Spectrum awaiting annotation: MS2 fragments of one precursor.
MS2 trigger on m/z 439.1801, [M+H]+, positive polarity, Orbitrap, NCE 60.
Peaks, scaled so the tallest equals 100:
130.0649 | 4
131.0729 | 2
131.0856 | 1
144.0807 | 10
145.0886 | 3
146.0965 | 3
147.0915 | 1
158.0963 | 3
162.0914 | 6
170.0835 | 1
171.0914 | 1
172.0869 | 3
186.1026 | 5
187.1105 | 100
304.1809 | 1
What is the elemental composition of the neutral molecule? C23H26N4O3S
Deduced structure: CC(=O)N1CCc2ccc(S(=O)(=O)Nc3cc(-c4cc(C)cc(C)c4)[nH]n3)cc2CC1
